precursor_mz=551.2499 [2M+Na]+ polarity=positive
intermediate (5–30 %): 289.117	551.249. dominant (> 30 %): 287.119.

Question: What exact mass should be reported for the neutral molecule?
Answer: 264.1296
Question: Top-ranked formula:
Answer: C14H20N2OS
Question: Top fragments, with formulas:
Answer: 287.119 C14H20N2NaOS+
Question: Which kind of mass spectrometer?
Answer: Bruker timsTOF Pro 2
Question: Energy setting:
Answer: 20 eV
Question: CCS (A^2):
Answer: 246.9
